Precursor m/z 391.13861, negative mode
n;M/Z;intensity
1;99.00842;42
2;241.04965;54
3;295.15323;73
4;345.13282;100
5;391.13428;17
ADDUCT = [M+HCOO]-
FORMULA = C19H22O6
FRAGMENTS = 345.13282 C19H21O6-, 241.04965 C14H9O4-
CLASS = Aryltetralin lignans / 9,9p-dihydroxyaryltetralin lignans
SMILES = Oc1cc(C2c3cc(O)c(OC)cc3CC(CO)C2CO)ccc1O
NAME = Isotaxiresinol
MAIN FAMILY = Taxaceae
INSTRUMENT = Orbitrap ID-X
COLLISION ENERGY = NCE 20/30/60 merged
